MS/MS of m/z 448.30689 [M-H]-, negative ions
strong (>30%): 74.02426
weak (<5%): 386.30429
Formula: C26H43NO5
Name: Glycohyodeoxycholic acid
Smiles: CC(CCC(=O)NCC(=O)O)C1CCC2C3CC(O)C4CC(O)CCC4(C)C3CCC12C
Instrument: Orbitrap ID-X
Collision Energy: NCE 60
